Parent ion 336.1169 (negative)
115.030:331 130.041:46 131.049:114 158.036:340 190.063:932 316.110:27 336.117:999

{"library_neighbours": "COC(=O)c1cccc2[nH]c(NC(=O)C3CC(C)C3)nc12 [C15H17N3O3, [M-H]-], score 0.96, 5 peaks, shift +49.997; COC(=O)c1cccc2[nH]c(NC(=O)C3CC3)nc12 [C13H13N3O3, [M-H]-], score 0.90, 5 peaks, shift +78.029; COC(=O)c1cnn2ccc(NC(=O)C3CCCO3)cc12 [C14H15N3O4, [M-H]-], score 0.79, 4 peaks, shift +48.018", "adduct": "[M-H]-", "candidate_formulas": "C16H17F2N3O3 (+1.1 ppm), C8H21F2N5O5S (+3.1 ppm), C11H20FN5O4S (+6.4 ppm); 61 CHNOPSFCl formulas within 10 ppm", "formula": "C16H17F2N3O3", "smiles": "COC(=O)c1cccc2[nH]c(NC(=O)C3CCC(F)(F)CC3)nc12", "instrument": "Bruker timsTOF Pro 2", "collision_energy": "stepped 20/40/60 eV", "ccs": "179.8"}
